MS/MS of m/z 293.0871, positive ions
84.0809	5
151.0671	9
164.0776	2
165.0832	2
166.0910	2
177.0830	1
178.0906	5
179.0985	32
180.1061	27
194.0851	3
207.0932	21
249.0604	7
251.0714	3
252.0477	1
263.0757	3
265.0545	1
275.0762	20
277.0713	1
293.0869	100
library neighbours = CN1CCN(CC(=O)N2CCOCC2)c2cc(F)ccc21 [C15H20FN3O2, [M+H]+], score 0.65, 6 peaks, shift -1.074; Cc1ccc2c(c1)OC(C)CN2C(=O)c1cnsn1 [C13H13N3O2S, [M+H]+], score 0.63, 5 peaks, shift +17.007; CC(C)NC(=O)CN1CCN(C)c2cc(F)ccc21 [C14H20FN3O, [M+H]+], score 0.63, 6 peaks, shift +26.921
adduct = [M+H]+
formula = C13H13FN4OS
precursor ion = C13H14FN4OS+
smiles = CN1CCCN(C(=O)c2cnsn2)c2cc(F)ccc21
instrument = Bruker timsTOF Pro 2
collision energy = 20 eV
ccs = 158.9
